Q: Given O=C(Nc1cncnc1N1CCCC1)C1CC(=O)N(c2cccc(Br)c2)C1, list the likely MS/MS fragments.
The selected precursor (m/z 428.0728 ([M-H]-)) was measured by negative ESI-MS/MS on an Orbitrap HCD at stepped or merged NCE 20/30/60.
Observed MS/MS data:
**above 30% of base peak** 245.1037
**5-30%** 217.1090, 201.1140, 145.0515, 171.0671, 173.0827, 163.0984
**below 5%** 428.0730, 119.0359, 227.0933, 199.0620, 78.9184
